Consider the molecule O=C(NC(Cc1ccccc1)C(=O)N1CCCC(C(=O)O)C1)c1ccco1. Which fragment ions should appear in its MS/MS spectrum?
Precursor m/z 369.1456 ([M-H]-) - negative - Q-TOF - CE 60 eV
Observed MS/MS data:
peak_mz|Abund|Annotation
67.0192|4|C4H3O-
79.0215|10|
94.0306|2|C5H4NO-
95.0135|2|C5H3O2-
97.0045|10|
103.0555|8|C8H7-
110.0228|2|C5H4NO2-
116.0493|6|C8H6N-
128.0722|100|C6H10NO2-
146.0611|2|C9H8NO-
166.0752|64|C8H10N2O2-
